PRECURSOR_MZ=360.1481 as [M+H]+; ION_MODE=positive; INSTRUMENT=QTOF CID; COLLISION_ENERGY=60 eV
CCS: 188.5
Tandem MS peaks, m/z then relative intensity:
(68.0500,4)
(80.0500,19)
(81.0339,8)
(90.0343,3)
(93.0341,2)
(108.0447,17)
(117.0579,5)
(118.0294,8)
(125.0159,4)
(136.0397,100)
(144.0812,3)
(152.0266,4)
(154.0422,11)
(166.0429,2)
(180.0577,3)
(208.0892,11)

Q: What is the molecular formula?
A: C19H22ClN3O2
Q: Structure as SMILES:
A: Cc1cc(=O)[nH]cc1C(=O)NCC1CCN(c2cc(Cl)ccc2C)C1
